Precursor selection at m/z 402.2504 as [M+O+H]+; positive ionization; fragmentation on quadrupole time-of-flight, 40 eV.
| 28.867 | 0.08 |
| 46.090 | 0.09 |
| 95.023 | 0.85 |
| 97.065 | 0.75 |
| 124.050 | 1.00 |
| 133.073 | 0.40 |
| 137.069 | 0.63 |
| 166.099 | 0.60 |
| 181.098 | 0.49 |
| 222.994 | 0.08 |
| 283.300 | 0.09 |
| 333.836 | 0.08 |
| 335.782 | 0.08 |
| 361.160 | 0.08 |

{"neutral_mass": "385.2478", "formula": "C21H31N5O2", "precursor_ion": "C21H32N5O3+", "smiles": "CCCn1nccc1C(=O)N1CC2(CCOCC2)C1c1cnn(C(C)(C)C)c1"}
